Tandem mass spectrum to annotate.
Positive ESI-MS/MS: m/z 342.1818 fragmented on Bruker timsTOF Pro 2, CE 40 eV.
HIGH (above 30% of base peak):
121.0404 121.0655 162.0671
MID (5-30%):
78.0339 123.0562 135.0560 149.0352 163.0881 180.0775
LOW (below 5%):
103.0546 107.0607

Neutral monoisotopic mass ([M+H]+): 342.1818 - 1.0073 = 341.1745 Da
Neutral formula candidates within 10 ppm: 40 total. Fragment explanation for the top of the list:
C12H23N9OS -0.3 ppm, 100%
C16H24FN3O4 -1.6 ppm, 100%
C19H23N3O3 +1.7 ppm, 100%
C14H24ClN7O +4.2 ppm, 100%
C13H24N7O2P +4.7 ppm, 100%
Candidate C19H23N3O3 preferred (+1.7 ppm, RDBE 10); candidates such as C12H23N9OS achieve the same coverage only with more heteroatom kinds.
Key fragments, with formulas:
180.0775 C8H10N3O2+, loss of C11H14O
162.0671 C8H8N3O+, loss of C11H16O2
149.0352 C7H5N2O2+, loss of C12H19NO
135.0560 C7H7N2O+, loss of C12H17NO2
123.0562 C6H7N2O+, loss of C13H17NO2
121.0655 C8H9O+, loss of C11H15N3O2
121.0404 C6H5N2O+, loss of C13H19NO2
107.0607 C6H7N2+, loss of C13H17NO3
78.0339 C5H4N+, loss of C14H20N2O3
Proposed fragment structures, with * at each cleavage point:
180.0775 *NC(=O)c1ccc(C(=O)NC)nc1
135.0560 *c1ccc(C(=O)NC)nc1
78.0339 *c1ccc(*)nc1
Compound: CNC(=O)c1ccc(C(=O)NC(C)c2ccc(OC(C)C)cc2)cn1; Formula: C19H23N3O3
